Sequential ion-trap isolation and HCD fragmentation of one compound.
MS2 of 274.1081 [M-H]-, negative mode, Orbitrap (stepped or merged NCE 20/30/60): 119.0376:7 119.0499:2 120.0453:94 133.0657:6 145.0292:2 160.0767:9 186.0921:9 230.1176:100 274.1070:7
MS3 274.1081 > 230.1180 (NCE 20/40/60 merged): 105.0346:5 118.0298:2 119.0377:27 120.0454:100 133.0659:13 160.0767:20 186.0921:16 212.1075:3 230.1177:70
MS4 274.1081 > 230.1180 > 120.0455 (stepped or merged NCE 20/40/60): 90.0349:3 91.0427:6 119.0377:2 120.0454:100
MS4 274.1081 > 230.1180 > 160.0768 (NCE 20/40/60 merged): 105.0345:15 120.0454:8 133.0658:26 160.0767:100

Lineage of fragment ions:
C15H16NO4- -(CO2)-> C14H16NO2- -(C7H10O)-> C7H6NO-
C15H16NO4- -(CO2)-> C14H16NO2- -(C4H6O)-> C10H10NO-
FORMULA	C15H17NO4
CLASS	Benzene and substituted derivatives / Benzoyl derivatives
SMILES	CC(O)C=CC1OC(=O)CC1Nc1ccc(C=O)cc1
NAME	Obscurolide A2
